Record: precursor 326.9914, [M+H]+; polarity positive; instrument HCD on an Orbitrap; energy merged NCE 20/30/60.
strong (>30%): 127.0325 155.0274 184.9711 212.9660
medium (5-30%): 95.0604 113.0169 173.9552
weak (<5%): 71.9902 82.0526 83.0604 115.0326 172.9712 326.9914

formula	C11H11BrN4OS
smiles	Cn1ccnc1SCC(=O)Nc1ccc(Br)cn1
